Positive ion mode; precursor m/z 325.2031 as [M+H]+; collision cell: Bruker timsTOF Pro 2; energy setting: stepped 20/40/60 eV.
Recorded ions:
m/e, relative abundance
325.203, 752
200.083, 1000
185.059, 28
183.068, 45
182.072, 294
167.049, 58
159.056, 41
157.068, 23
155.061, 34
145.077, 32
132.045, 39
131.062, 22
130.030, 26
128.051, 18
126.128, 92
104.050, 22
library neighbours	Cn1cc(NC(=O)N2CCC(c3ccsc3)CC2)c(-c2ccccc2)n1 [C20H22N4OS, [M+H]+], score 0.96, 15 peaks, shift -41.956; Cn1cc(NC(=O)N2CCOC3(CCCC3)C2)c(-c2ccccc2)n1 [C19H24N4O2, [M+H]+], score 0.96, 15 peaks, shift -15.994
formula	C19H24N4O
fragments	200.083 C11H10N3O+, 182.072 C11H8N3+, 126.128 C8H16N+
smiles	Cn1cc(NC(=O)N2CCC3(CCCC3)C2)c(-c2ccccc2)n1
